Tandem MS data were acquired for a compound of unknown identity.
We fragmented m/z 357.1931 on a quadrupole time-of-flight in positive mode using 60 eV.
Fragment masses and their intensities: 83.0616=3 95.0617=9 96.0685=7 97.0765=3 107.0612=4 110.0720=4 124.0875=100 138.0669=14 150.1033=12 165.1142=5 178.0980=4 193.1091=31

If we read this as [M+H]+, the neutral should be 357.1931 - 1.0073 = 356.1858 Da.
49 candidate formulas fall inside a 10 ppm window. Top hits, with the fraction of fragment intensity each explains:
C16H25FN4O4 -0.4 ppm, 100%
C12H24N10OS +0.8 ppm, 100%
C17H29N2O4P -1.9 ppm, 100%
C19H24N4O3 +2.8 ppm, 100%
Tie-break: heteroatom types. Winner C19H24N4O3 (+2.8 ppm, RDBE 10); runner-up C16H25FN4O4 needs more element kinds.
Fragment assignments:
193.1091 C9H13N4O+, loss of C10H12O2
178.0980 C9H12N3O+, loss of C10H13NO2
165.1142 C8H13N4+, loss of C11H12O3
150.1033 C8H12N3+, loss of C11H13NO3
138.0669 C6H8N3O+, loss of C13H17NO2
124.0875 C6H10N3+, loss of C13H15NO3
110.0720 C5H8N3+, loss of C14H17NO3
96.0685 C5H8N2+, loss of C14H17N2O3
95.0617 C5H7N2+, loss of C14H18N2O3
Fragment-to-structure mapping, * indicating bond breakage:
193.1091 *NC1CCN(c2cc(C)nn2C)C1=O
178.0980 *C1CCN(c2cc(C)nn2C)C1=O
138.0669 *C(=O)N(*)c1cc(C)nn1C
124.0875 *CN(*)c1cc(C)nn1C
Answer: C19H24N4O3, CCc1ccc(OCC(=O)NC2CCN(c3cc(C)nn3C)C2=O)cc1
